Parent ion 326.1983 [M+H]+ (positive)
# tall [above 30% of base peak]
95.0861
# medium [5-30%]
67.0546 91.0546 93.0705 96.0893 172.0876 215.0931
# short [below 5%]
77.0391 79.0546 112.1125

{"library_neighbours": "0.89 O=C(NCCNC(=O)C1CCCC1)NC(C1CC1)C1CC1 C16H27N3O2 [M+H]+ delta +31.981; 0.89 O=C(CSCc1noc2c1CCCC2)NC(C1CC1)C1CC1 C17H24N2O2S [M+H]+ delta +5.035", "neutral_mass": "325.1903", "formula": "C18H23N5O", "precursor_ion": "C18H24N5O+", "smiles": "CC(NC(=O)NC(C1CC1)C1CC1)c1cccc(-n2cncn2)c1", "name": "3-(dicyclopropylmethyl)-1-{1-[3-(1H-1,2,4-triazol-1-yl)phenyl]ethyl}urea", "instrument": "Bruker timsTOF Pro 2", "collision_energy": "40 eV", "ccs": "179.7"}
